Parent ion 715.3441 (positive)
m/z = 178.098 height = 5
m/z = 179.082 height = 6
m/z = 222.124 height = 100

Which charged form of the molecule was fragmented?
[2M+H]+
What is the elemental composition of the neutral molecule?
C19H23N3O4
Report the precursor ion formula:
C38H47N6O8+
What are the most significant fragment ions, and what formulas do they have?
222.124 C11H16N3O2+, 179.082 C9H11N2O2+, 178.098 C9H12N3O+
Functional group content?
amide; methoxy; benzene ring; pyrazole
Any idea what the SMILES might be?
COc1ccc2c(c1)CN(C(=O)c1n[nH]c3c1CC(C)OC3C)CCO2
Instrument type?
Bruker timsTOF Pro 2
CE:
60 eV
Collision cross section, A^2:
261.3
